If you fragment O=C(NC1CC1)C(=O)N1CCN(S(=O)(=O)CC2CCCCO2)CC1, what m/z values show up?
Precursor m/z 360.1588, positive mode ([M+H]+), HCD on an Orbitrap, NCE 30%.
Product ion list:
high [over 30%]: 81.069 [C6H9+]. mid [5 to 30%]: 257.095 [C11H17N2O3S+] 249.126 [C10H21N2O3S+] 231.116 [C10H19N2O2S+] 113.070 [C5H9N2O+] 97.064 [C6H9O+] 87.091 [C4H11N2+] 79.054 [C6H7+].
